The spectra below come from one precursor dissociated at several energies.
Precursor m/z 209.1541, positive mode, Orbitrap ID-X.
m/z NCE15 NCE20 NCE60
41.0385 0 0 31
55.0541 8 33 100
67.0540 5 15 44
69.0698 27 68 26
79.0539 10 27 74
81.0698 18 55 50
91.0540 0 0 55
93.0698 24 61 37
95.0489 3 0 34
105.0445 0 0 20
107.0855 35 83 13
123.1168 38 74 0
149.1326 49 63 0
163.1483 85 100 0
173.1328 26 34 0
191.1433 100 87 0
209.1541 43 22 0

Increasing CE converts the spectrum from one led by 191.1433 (C13H19O+) to one led by 55.0541 (C4H7+).
ADDUCT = [M+H-H2O]+
FRAGMENTS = 191.1433 C13H19O+, 173.1328 C13H17+, 163.1483 C12H19+, 149.1326 C11H17+, 123.1168 C9H15+, 107.0855 C8H11+, 95.0489 C6H7O+, 93.0698 C7H9+
FORMULA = C13H22O3
CLASS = Fatty Acyls / Fatty alcohols
NAME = (2S)-2-[(6S)-7-hydroxy-6-methyloctyl]-2H-furan-5-one
SMILES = CC(O)C(C)CCCCCC1C=CC(=O)O1
MAIN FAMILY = Streptomycetaceae
